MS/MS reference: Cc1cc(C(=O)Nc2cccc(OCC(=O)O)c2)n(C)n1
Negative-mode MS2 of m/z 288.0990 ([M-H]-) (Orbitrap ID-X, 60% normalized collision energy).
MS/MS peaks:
Large, > 30 %: m/z 134.024
Medium, 5–30 %: m/z 41.998, 54.034, 65.998, 90.034, 95.061, 230.094
Small, ≤ 5 %: m/z 162.067
